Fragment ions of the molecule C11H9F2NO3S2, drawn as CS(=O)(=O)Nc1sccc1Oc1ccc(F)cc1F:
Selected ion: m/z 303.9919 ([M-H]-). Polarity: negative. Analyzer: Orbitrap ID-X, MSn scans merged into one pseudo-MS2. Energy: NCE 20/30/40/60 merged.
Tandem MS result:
206.0079 999
78.9853 499
160.0204 418
63.9619 341
50.0035 250
178.0132 237
303.9914 154
173.0282 131
84.9752 105
172.0205 96
120.0256 81
57.9756 59
205.0002 58
220.0235 44
56.9803 38
111.9857 36
